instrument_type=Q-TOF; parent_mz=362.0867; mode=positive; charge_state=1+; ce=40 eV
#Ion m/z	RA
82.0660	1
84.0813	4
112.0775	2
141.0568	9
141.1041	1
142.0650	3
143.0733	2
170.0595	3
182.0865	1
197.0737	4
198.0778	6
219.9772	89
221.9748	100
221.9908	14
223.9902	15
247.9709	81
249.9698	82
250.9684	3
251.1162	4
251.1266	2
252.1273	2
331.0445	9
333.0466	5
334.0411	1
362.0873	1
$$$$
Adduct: [M+H]+
Formula: C17H20BrN3O
Diagnostic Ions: 84.0813 = tetrahydropyridinium (piperidine type)
Smiles: CNC1CCCN(C(=O)c2cc(C)nc3ccc(Br)cc23)C1
